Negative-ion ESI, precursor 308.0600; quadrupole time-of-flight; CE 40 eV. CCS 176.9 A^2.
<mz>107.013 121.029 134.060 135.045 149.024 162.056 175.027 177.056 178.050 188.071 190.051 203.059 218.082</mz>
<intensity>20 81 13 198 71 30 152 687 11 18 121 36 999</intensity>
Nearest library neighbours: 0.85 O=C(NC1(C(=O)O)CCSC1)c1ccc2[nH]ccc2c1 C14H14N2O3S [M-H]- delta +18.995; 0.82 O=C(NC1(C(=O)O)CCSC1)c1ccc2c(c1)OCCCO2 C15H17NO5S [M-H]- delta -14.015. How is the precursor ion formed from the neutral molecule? [M-H]-. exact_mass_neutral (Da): 309.0671. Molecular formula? C14H15NO5S. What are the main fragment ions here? 218.082 C12H12NO3-, 190.051 C10H8NO3-, 175.027 C9H5NO3-, 135.045 C8H7O2-, 121.029 C7H5O2-. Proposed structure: O=C(NC1(C(=O)O)CCSC1)c1ccc2c(c1)OCCO2.
